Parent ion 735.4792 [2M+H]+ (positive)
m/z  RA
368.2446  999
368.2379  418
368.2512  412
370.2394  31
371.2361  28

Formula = C21H29N5O
Fragments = 368.2446 C21H30N5O+
Instrument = Bruker timsTOF Pro 2
Collision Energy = 20 eV
Ccs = 264.6
